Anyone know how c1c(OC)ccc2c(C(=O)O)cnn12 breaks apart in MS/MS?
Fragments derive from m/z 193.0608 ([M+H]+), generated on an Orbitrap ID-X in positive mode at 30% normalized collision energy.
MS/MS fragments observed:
**tall, >30%** 122.0599
**medium, 5-30%** 147.0551 [C8H7N2O+],149.0708 [C8H9N2O+],175.0503 [C9H7N2O2+],193.0608 [C9H9N2O3+]
**short, <5%** 120.0442,134.0473 [C7H6N2O+],137.0709,138.0549,148.0392,165.0658 [C8H9N2O2+],166.0498
